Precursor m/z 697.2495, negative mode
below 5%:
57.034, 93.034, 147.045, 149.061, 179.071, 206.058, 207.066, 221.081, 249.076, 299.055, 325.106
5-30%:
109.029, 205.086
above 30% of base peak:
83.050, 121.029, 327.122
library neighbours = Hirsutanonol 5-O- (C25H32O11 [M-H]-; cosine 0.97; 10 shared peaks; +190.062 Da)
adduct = [M-H]-
formula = C36H42O14
smiles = COc1ccc(C=CC(=O)OCC2OC(OC(CCc3ccc(O)c(O)c3)CC(=O)CCc3ccc(O)c(O)c3)C(O)C(O)C2O)cc1OC
instrument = Orbitrap ID-X
collision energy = merged NCE 20/30/60
